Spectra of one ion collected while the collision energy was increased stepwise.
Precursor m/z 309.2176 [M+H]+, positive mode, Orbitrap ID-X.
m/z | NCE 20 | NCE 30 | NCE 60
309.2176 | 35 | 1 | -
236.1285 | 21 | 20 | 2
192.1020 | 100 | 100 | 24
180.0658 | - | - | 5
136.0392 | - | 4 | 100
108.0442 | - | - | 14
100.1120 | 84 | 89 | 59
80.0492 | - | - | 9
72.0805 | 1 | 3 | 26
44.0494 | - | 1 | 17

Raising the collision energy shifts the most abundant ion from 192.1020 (C11H14NO2+) to 136.0392 (C7H6NO2+).
- Peak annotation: 236.1285 C13H18NO3+; 192.1020 C11H14NO2+; 136.0392 C7H6NO2+; 108.0442 C6H6NO+; 100.1120 C6H14N+; 72.0805 C4H10N+; 44.0494 C2H6N+
- What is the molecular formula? C17H28N2O3
- Structural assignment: CCCCOc1cc(C(=O)OCCN(CC)CC)ccc1N
- Which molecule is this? Oxybuprocaine
